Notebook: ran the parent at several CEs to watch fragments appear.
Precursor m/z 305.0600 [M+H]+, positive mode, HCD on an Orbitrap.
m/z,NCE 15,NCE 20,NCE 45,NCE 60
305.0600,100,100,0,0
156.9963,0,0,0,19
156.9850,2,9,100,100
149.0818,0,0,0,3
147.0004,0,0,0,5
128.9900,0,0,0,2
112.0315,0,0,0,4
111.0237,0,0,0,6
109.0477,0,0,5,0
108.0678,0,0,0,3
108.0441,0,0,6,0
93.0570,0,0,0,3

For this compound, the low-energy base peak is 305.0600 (C14H11ClFN4O+) and the high-energy base peak is 156.9850 (C7H3ClFO+).
List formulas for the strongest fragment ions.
156.9850 C7H3ClFO+
What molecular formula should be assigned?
C14H10ClFN4O
What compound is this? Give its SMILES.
Cc1ccn2c(NC(=O)c3cc(F)ccc3Cl)nnc2c1
What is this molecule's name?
2-chloro-5-fluoro-N-{7-methyl-[1,2,4]triazolo[4,3-a]pyridin-3-yl}benzamide
